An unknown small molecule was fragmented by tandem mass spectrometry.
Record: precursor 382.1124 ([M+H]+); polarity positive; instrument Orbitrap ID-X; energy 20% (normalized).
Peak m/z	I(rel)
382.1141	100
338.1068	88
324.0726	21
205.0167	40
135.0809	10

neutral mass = 381.1051
precursor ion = C19H18BClN3O3+
fragments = 338.1068 C19H17ClN3O+, 205.0167 C10H6ClN2O+, 135.0809 C9H11O+
formula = C19H17BClN3O3
groups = amide; benzene ring; pyrazole; aryl chloride
smiles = O1B(O)c2cc(NC(=O)c3ccc(-n4cccn4)cc3Cl)ccc2C1(C)C
